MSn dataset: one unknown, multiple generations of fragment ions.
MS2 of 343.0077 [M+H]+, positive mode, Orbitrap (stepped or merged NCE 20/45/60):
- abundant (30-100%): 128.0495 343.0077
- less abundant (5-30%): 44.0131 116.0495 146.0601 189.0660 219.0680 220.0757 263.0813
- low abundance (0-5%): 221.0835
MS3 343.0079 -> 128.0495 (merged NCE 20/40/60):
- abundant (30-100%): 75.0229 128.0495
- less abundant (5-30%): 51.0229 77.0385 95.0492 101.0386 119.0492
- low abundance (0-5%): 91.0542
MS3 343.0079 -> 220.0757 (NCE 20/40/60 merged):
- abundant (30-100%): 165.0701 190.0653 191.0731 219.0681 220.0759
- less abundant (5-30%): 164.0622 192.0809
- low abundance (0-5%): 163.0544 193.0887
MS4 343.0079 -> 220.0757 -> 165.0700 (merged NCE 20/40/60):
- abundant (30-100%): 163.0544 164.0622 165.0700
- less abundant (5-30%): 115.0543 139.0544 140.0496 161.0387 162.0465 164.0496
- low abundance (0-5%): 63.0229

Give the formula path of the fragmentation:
C16H12BrN2O2+ -(C7H6BrNO2)-> C9H6N+
C16H12BrN2O2+ -(CH2BrNO)-> C15H10NO+ -(C2HNO)-> C13H9+
{"formula": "C16H11BrN2O2", "smiles": "NC(=O)c1cc(Oc2ccc(Br)cc2)nc2ccccc12"}
